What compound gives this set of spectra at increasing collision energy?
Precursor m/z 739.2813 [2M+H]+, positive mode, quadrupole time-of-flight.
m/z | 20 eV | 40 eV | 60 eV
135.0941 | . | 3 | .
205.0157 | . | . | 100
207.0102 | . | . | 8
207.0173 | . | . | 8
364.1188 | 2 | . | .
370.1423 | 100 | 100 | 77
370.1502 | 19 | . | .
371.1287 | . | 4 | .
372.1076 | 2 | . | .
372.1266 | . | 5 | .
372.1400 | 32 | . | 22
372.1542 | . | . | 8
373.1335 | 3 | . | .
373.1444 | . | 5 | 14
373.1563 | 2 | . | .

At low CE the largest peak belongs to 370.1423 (C19H21ClN5O+); by high CE, 205.0157 (C10H6ClN2O+) is largest.
formula	C19H20ClN5O
smiles	Cc1n[nH]cc1C1CCN(C(=O)c2ccn(-c3ccccc3Cl)n2)CC1
